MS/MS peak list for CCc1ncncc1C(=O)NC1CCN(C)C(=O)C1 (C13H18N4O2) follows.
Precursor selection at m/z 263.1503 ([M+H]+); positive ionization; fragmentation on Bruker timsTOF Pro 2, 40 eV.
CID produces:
# m/z (Th);Relative;ion
84.0805;2;C5H10N+
107.0628;4;
112.0764;100;C6H10NO+
135.0568;8;C7H7N2O+
Ion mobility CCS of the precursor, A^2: 162.7
